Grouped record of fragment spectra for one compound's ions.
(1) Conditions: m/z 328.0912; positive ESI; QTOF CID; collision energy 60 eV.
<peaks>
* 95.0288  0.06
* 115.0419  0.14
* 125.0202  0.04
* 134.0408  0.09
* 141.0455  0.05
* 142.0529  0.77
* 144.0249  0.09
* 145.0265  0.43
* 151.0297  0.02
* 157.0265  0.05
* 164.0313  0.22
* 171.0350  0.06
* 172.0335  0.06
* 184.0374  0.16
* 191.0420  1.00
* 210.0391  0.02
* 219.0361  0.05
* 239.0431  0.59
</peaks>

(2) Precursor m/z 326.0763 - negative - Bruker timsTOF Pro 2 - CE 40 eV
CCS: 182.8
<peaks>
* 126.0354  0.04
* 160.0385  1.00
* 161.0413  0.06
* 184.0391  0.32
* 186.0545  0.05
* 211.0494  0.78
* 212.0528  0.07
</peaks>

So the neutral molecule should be 327.0839 from 328.0912 as [M+H]+; 327.0836 from 326.0763 as [M-H]-.
Q: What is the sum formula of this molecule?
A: C14H12F3N3O3
Q: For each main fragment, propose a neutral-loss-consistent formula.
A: from the [M+H]+ precursor, 239.0431 C11H6F3N2O+; 191.0420 C10H5F2N2+; 171.0350 C10H4FN2+; 145.0265 C7H4F3+; 142.0529 C9H6N2+
Q: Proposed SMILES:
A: CC(NC(=O)c1ccn(-c2cccc(C(F)(F)F)c2)n1)C(=O)O
